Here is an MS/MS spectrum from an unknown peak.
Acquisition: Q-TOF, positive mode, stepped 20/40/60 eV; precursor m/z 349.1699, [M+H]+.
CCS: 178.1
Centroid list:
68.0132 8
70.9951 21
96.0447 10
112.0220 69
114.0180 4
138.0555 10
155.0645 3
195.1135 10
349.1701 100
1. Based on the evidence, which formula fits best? C17H24N4O2S
2. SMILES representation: CCc1noc(C)c1C(=O)N1CCCN(Cc2csc(C)n2)CC1
